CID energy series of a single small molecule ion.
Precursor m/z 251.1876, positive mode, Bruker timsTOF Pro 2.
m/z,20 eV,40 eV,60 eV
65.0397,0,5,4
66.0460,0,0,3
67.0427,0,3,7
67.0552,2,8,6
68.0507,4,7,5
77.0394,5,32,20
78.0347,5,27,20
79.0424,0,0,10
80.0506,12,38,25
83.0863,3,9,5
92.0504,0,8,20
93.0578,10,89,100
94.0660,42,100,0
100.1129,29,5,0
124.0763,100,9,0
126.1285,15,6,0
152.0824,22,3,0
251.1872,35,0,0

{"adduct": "[M+H]+", "fragments": "152.0824 C7H10N3O+, 126.1285 C8H16N+, 100.1129 C6H14N+", "formula": "C13H22N4O", "name": "N-{1-[1-(oxetan-3-yl)-1H-1,2,3-triazol-4-yl]ethyl}cyclohexanamine", "smiles": "CC(NC1CCCCC1)c1cn(C2COC2)nn1"}
